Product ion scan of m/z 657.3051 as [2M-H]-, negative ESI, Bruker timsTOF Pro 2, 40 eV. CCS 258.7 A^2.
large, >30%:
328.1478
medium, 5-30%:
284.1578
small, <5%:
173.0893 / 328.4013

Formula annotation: C15H21F2N3O3
Proposed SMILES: CC(C)Cn1cc(C(F)F)c(C(=O)N2CCCC(C(=O)O)C2)n1
